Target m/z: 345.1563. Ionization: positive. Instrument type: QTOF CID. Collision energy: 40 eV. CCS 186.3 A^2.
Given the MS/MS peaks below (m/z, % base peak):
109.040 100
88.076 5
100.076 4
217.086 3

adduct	[M+H]+
neutral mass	344.1485
candidate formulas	C17H20N4O4 (+1.7 ppm), C13H24F3N2O3P (+4.0 ppm), C12H18F2N8O2 (-8.9 ppm); 61 CHNOPSFCl formulas within 10 ppm
formula	C17H20N4O4
fragments	109.040 C5H5N2O+; 100.076 C5H10NO+; 88.076 C4H10NO+
groups	amide; benzene ring; morpholine; pyrazole
smiles	Cn1cc(C(=O)Nc2ccc(OCC(=O)N3CCOCC3)cc2)cn1
